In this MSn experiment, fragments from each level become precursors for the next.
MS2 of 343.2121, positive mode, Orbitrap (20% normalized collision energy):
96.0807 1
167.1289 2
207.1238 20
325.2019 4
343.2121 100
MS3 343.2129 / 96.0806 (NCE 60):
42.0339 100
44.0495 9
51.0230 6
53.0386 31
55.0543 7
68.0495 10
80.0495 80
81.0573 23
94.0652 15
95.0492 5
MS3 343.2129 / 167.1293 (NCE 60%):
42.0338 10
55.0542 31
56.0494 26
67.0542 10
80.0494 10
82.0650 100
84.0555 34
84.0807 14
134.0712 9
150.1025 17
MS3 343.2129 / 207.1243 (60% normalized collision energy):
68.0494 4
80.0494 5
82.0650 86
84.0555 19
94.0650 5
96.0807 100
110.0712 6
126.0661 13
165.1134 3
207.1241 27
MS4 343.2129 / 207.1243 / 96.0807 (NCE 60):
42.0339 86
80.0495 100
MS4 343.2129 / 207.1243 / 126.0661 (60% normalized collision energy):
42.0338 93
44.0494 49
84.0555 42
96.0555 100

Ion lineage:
C19H27N4O2+, minus C13H17N3O2 gives C6H10N+
C19H27N4O2+, minus C11H12O2 gives C8H15N4+
C19H27N4O2+, minus C9H12O gives C10H15N4O+, minus C4H5N3O gives C6H10N+
- Which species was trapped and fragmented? [M+H]+
- Which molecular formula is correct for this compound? C19H26N4O2
- Annotated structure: CC(C)c1cccc(OCC(=O)N2CCC(c3nncn3C)CC2)c1
